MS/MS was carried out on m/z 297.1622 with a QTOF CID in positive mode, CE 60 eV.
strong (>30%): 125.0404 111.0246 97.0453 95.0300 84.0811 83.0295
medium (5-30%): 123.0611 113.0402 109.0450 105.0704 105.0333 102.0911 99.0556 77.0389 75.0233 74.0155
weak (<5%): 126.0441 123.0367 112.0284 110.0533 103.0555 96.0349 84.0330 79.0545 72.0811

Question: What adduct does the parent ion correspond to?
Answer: [M+H]+
Question: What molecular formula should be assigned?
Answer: C15H21FN2O3
Question: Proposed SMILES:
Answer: C1(NC(=O)NC(C)COc2ccc(F)cc2)CCOC1C
Question: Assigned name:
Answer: 1-[1-(4-fluorophenoxy)propan-2-yl]-3-(2-methyloxolan-3-yl)urea
